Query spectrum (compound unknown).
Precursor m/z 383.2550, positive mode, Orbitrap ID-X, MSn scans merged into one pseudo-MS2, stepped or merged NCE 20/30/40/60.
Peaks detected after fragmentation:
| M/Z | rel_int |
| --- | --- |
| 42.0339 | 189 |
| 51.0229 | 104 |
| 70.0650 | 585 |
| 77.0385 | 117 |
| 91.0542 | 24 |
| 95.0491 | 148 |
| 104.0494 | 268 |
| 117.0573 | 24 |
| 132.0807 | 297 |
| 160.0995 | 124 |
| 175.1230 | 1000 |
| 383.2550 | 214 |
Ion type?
[M+H]+
Exact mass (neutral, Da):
382.2481
Which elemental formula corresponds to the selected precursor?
C21H31N6O+
Key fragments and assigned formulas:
175.1230 C11H15N2+; 132.0807 C9H10N+; 70.0650 C4H8N+
Propose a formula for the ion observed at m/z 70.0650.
C4H8N+
Fragment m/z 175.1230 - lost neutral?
C10H16N4O
Substructure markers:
77.0385 = phenyl, 70.0650 = pyrrolinium (proline/pyrrolidine immonium)
Empirical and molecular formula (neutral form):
C21H30N6O
Rings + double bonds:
10
Substructures:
amide, primary amine, tertiary amine, aniline nitrogen, benzene ring, piperazine, pyrrolidine
Best-matching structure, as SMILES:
Cn1nccc1C1CN(C(=O)CCN2CCN(c3ccccc3)CC2)CC1N
